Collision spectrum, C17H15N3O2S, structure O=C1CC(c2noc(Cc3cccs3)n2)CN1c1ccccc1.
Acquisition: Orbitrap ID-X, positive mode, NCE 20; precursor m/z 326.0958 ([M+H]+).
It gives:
97.0103 0.27
99.0550 0.05
106.0649 0.10
160.0754 0.10
202.0973 0.83
266.0746 0.09
284.0854 0.64
326.0958 1.00
